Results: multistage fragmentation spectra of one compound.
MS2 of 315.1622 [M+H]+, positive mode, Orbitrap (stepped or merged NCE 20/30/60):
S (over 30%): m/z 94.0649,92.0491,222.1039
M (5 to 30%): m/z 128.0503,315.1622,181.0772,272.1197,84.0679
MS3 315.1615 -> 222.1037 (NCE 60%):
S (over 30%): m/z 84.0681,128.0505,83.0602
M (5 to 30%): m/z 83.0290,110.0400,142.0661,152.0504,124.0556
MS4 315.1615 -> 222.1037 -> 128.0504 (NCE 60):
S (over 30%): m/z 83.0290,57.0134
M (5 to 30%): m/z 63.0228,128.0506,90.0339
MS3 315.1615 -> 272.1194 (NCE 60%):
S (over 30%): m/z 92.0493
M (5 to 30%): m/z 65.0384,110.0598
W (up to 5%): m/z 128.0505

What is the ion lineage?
C17H20FN4O+ -(C6H7N)-> C11H13FN3O+
C17H20FN4O+ -(C2H5N)-> C15H15FN3O+
- Formula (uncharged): C17H19FN4O
- Tentative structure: c1(F)ccc(C(=O)N2CCN(Cc3cccnc3)CC2)nc1C
